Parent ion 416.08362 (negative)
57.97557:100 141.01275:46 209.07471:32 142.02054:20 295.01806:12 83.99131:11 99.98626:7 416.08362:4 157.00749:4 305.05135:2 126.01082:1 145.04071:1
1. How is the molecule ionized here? [M-H]-
2. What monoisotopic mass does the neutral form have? 417.0914
3. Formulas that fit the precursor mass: C11H21F5N3O4PS (-0.4 ppm), C20H20ClN3O3S (-1.2 ppm), C14H21ClN7O2PS (+1.3 ppm), C21H15F4N3S (-3.3 ppm), C19H17FN3O5P (+4.6 ppm); 110 CHNOPSFCl formulas within 5 ppm
4. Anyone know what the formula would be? C20H20ClN3O3S
5. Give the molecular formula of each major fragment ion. 209.07471 C10H13N2OS-; 141.01275 C5H5N2OS-; 83.99131 C3H2NS-; 57.97557 CNS-
6. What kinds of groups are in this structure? imide, methoxy, benzene ring, aryl chloride
7. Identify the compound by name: N-[1-(4-chlorophenyl)-2,5-dioxo-3-pyrrolidinyl]-N-(4-methoxybenzyl)-N'-methylthiourea
8. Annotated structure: CNC(=S)N(Cc1ccc(OC)cc1)C1CC(=O)N(c2ccc(Cl)cc2)C1=O
9. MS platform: Orbitrap ID-X, MSn scans merged into one pseudo-MS2
10. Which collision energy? NCE 20/30/40/60 merged
